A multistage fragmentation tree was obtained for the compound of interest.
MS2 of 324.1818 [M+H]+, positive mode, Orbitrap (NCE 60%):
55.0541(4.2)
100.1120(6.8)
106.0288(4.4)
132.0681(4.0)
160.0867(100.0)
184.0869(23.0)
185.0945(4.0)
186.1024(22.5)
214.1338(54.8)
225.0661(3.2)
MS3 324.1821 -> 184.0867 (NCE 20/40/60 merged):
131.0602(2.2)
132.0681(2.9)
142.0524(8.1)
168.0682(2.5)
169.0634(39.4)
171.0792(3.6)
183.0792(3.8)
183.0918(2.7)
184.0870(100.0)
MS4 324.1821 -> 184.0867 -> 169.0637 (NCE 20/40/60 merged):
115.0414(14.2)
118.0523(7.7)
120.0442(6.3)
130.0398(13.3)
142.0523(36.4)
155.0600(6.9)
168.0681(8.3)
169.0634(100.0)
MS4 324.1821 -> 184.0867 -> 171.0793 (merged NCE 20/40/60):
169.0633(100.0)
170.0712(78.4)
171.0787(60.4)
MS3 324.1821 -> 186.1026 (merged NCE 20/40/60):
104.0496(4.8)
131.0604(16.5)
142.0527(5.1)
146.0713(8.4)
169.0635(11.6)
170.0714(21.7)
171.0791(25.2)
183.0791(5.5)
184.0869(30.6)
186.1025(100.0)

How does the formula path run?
C18H22N5O+ -(C7H12N2O)-> C11H10N3+ -(CH3)-> C10H7N3+
C18H22N5O+ -(C7H12N2O)-> C11H10N3+ -(CH)-> C10H9N3+
C18H22N5O+ -(C7H10N2O)-> C11H12N3+
formula: C18H21N5O
smiles: O(CC1CCN(c2nc3ccccc3n2C)C1)c1ccc(C)nn1
